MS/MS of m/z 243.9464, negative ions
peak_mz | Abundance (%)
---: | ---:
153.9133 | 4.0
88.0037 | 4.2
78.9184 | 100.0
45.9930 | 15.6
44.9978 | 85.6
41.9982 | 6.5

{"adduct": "[M+HCOO]-", "formula": "C3H6BrNO4", "precursor_ion": "C4H7BrNO6-", "fragments": "88.0037 C2H2NO3-; 78.9184 Br-; 45.9930 NO2-; 41.9982 CNO-", "class": "Organic 1,3-dipolar compounds > Allyl-type 1,3-dipolar organic compounds > Organic nitro compounds", "smiles": "O=[N+]([O-])C(Br)(CO)CO", "name": "bronopol", "instrument": "Orbitrap ID-X", "collision_energy": "NCE 60"}
